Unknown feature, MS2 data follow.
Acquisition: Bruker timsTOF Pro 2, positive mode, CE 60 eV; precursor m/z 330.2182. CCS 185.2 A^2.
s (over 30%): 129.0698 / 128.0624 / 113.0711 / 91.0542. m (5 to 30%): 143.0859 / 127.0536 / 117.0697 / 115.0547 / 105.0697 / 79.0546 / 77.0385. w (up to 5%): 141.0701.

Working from [M+H]+: M = 330.2182 - 1.0073 = 329.2109 Da.
Candidates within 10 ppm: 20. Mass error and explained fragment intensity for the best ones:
C16H28FN3O3 -1.7 ppm, 67%
C19H27N3O2 +1.8 ppm, 100%
C12H24FN9O +6.5 ppm, 73%
C16H31N3O2S -8.4 ppm, 61%
C15H23N9 +10.0 ppm, 83%
On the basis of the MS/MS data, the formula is C19H27N3O2 (+1.8 ppm; 8 rings and double bonds).
Interpreting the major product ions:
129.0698 C10H9+, loss of C9H19N3O2
128.0624 C10H8+, loss of C9H20N3O2
117.0697 C9H9+, loss of C10H19N3O2
113.0711 C5H9N2O+, loss of C14H19NO
91.0542 C7H7+, loss of C12H21N3O2; benzyl/tropylium
Substructures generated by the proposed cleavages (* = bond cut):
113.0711 *c1nnc(C(C)C)o1
91.0542 *C(*)c1ccccc1
Best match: {1-[phenyl({[5-(propan-2-yl)-1,3,4-oxadiazol-2-yl]methyl}amino)methyl]cyclopentyl}methanol (C19H27N3O2), SMILES CC(C)c1nnc(CNC(c2ccccc2)C2(CO)CCCC2)o1
